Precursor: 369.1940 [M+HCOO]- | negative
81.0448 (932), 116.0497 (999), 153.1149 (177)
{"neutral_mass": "324.1950", "formula": "C19H24N4O", "fragments": "116.0497 C8H6N-, 81.0448 C4H5N2-", "groups": "amide, benzene ring, indole, imidazole", "smiles": "CCn1cc(C(=O)NCC(C)Cn2ccnc2C)c2ccccc21", "instrument": "Bruker timsTOF Pro 2", "collision_energy": "60 eV", "ccs": "207.2"}
